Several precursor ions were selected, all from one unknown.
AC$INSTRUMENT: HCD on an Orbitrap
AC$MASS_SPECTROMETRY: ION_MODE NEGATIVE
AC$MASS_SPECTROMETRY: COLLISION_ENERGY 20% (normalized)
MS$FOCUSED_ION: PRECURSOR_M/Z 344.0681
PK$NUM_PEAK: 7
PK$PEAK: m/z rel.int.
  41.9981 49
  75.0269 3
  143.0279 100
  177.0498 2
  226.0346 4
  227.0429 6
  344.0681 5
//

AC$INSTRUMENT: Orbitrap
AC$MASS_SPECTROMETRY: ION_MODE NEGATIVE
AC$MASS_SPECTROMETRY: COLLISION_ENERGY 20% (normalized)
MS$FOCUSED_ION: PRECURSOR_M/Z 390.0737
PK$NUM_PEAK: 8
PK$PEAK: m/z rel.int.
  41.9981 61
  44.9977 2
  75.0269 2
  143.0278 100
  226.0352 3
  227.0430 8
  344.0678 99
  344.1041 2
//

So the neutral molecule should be 345.0754 from 344.0681 as [M-H]-; 345.0755 from 390.0737 as [M+HCOO]-.
Formula	C14H14F3N3O2S
Fragments	from the [M-H]- precursor, 143.0279 C5H7N2OS-; 75.0269 C3H7S-; 41.9981 CNO-
Smiles	c1ccc(C(=O)NCc2nnc(SCCC)o2)cc1C(F)(F)F
